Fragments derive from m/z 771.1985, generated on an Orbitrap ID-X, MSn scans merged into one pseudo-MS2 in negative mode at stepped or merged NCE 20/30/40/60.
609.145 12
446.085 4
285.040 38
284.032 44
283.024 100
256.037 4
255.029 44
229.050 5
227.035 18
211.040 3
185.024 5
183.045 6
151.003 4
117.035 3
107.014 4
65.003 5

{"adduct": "[M-H]-", "formula": "C33H40O21", "class": "Phenylpropanoids and polyketides > Flavonoids", "name": "Kaempferol 3-sophoroside-7-glucoside", "smiles": "O=c1c(OC2OC(CO)C(O)C(O)C2OC2OC(CO)C(O)C(O)C2O)c(-c2ccc(O)cc2)oc2cc(OC3OC(CO)C(O)C(O)C3O)cc(O)c12", "reported_from": "Equisetum ramosissimum, Crocus sativus, Brassica napus, Equisetum hyemale and 3 more"}
